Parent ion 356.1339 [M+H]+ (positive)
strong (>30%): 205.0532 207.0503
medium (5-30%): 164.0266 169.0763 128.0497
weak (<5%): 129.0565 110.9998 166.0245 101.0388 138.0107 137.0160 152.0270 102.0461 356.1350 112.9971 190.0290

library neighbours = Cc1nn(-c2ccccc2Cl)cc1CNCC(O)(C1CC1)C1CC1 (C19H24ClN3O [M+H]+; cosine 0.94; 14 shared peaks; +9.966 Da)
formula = C17H20ClF2N3O
name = 1-{[1-(2-chlorophenyl)-3-methyl-1H-pyrazol-4-yl]methyl}-4-(difluoromethyl)piperidin-4-ol
smiles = Cc1nn(-c2ccccc2Cl)cc1CN1CCC(O)(C(F)F)CC1
instrument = Bruker timsTOF Pro 2
collision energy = 20/40/60 eV combined
ccs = 183.8
